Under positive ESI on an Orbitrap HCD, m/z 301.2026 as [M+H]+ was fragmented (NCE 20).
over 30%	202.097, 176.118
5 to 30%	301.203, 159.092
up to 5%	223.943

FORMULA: C17H24N4O
PRECURSOR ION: C17H25N4O+
FRAGMENTS: 202.097 C11H12N3O+, 176.118 C10H14N3+, 159.092 C10H11N2+
SMILES: Cc1ccc2c(c1)nc(CNC(=O)NCC1CCCC1)n2C
